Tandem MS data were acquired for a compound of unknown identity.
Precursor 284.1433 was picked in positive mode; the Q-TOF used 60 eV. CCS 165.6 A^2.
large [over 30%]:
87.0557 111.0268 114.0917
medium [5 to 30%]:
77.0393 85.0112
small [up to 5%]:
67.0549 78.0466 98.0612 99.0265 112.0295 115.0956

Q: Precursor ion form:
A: [M+H]+
Q: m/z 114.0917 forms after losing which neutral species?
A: C7H10N2OS
Q: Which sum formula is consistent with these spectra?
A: C13H21N3O2S
Q: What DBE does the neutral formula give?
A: 5
Q: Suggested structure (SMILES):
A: CC(C)C(=O)NCCNC(=O)NCCc1cccs1
Q: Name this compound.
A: 2-methyl-N-[2-({[2-(thiophen-2-yl)ethyl]carbamoyl}amino)ethyl]propanamide
